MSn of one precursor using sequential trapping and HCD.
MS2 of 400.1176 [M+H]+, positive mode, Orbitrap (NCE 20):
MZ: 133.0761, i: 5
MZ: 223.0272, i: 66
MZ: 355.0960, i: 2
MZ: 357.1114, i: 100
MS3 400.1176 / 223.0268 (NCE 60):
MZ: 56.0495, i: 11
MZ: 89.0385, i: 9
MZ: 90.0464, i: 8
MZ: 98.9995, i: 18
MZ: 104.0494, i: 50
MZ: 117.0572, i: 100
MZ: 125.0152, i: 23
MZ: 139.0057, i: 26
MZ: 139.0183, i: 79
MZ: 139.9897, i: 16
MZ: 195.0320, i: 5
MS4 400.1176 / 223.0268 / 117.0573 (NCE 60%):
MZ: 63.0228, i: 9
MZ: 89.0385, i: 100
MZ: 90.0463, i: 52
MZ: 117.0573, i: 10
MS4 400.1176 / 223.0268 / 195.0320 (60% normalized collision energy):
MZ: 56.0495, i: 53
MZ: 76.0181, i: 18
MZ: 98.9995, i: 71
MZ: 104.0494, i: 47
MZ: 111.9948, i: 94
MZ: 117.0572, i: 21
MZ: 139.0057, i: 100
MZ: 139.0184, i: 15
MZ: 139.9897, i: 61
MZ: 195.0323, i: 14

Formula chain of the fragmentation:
C19H19ClN5O3+, minus C9H11N3O gives C10H8ClN2O2+, minus C2HClNO2 gives C8H7N+
C19H19ClN5O3+, minus C9H11N3O gives C10H8ClN2O2+, minus CO gives C9H8ClN2O+
Formula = C19H18ClN5O3
Smiles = NC(=O)N1CCc2cc(NC(=O)c3cc(N4CCNC4=O)ccc3Cl)ccc21
